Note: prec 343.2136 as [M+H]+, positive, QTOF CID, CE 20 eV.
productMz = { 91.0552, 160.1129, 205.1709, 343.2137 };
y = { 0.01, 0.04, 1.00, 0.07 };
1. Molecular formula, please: C19H26N4O2
2. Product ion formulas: 205.1709 C13H21N2+; 160.1129 C11H14N+
3. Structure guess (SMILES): CCN(C(=O)NCc1cc(C)no1)C1CCN(Cc2ccccc2)C1
